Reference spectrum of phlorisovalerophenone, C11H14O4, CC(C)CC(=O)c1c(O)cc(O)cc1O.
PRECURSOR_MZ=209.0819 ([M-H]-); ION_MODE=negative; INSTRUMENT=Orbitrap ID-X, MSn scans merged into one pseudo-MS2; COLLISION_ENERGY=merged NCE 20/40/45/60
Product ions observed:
```text
41.0031	0.07 C2HO-
57.0344	0.06
65.0031	0.12
81.0345	0.26 C5H5O-
123.0816	0.15
125.0607	0.29 C7H9O2-
165.0919	0.68 C10H13O2-
209.0810	1.00 C11H13O4-
```
